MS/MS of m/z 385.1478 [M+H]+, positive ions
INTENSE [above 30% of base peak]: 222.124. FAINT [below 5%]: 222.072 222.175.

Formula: C17H19F3N4O3. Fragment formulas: 222.124 C11H16N3O2+. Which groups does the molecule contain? amide; pyridine; pyrazole; trifluoromethyl. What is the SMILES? CC1Cc2c(C(=O)NCCOc3ncccc3C(F)(F)F)n[nH]c2C(C)O1. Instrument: Orbitrap ID-X. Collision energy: NCE 15%.
